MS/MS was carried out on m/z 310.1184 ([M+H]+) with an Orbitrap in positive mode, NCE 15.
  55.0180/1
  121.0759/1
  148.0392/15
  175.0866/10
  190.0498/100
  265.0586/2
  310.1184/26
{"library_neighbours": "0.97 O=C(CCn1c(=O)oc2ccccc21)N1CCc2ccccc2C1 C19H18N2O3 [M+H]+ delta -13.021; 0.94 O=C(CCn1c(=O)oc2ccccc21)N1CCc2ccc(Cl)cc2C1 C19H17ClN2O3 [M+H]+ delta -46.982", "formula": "C17H15N3O3", "fragments": "190.0498 C10H8NO3+; 175.0866 C10H11N2O+; 148.0392 C8H6NO2+", "groups": "amide, benzene ring", "smiles": "O=C(CCn1c(=O)oc2ccccc21)NN=Cc1ccccc1"}
